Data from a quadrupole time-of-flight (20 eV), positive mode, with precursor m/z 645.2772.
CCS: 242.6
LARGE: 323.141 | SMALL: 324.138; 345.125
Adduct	[2M+H]+
Formula	C16H22N2O3S
Precursor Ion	C32H45N4O6S2+
Fragments	323.141 C16H23N2O3S+
